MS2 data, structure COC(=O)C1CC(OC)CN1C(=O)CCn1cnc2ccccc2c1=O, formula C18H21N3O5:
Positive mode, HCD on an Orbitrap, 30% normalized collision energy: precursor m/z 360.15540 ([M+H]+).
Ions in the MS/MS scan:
**big peaks (30-100%)** 201.06583 [C11H9N2O2+], 147.05515 [C8H7N2O+]
**mid-size peaks (5-30%)** 214.10739 [C10H16NO4+], 154.08610 [C8H12NO2+], 182.08115 [C9H12NO3+]
**small peaks (0-5%)** 100.07554 [C5H10NO+], 55.01784 [C3H3O+], 160.09675 [C7H14NO3+], 158.08114 [C7H12NO3+]
